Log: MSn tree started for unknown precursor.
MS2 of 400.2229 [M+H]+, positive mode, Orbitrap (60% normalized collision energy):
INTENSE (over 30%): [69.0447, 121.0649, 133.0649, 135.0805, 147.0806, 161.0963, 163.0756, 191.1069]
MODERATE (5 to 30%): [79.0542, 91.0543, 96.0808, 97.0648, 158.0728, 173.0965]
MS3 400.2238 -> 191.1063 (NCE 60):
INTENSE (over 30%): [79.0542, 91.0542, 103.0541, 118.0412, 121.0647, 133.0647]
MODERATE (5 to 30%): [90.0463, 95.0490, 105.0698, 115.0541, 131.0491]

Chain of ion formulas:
C22H30N3O4+ -(C10H15N3O2)-> C12H15O2+
Formula: C22H29N3O4. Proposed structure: O1CCC(C(=O)NC2CC(Cn3ccnc3)CC2O)(c2ccc(OC)cc2)CC1.
